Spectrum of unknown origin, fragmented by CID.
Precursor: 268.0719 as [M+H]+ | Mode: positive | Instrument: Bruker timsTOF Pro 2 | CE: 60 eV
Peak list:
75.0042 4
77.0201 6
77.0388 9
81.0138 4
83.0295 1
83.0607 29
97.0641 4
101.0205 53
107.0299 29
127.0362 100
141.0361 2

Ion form [M+H]+; neutral M computed as 268.0719 - 1.0073 = 267.0646.
The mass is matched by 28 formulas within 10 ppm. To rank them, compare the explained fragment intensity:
C12H11F2N3S +1.7 ppm, 100%
C9H12F3N3OS -2.6 ppm, 100%
C9H9F4N3O2 +5.7 ppm, 100%
C8H11F2N3O5 -7.7 ppm, 100%
Coverage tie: C12H11F2N3S and C9H9F4N3O2. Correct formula C12H11F2N3S, mass error +1.7 ppm, RDBE 8.
Fragment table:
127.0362 C7H5F2+, loss of C5H7N3S
107.0299 C7H4F+, loss of C5H8FN3S
77.0388 C6H5+, loss of C6H7F2N3S; phenyl
The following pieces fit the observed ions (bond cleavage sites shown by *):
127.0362 *Cc1cccc(F)c1F
Structure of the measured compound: 2-{[(2,3-difluorophenyl)methyl]sulfanyl}-6-methylpyrimidin-4-amine, C12H11F2N3S, Cc1cc(N)nc(SCc2cccc(F)c2F)n1.
